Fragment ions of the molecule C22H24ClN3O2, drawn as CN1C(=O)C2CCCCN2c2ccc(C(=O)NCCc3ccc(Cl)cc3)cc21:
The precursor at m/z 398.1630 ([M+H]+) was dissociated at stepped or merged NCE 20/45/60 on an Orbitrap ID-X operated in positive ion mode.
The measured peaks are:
Strong, >30%: m/z 187.1228 [C12H15N2+] / 189.1384 [C12H17N2+] / 217.1336 [C13H17N2O+] / 243.1127 [C14H15N2O2+] / 398.1630 [C22H25ClN3O2+]
Medium, 5-30%: m/z 103.0539 [C8H7+] / 106.0649 [C7H8N+] / 139.0306 [C8H8Cl+] / 215.1179 [C13H15N2O+]
Weak, <5%: m/z 84.0805 [C5H10N+] / 107.0727 [C7H9N+] / 173.1071 [C11H13N2+] / 174.1152 [C11H14N2+] / 199.1226 [C13H15N2+]
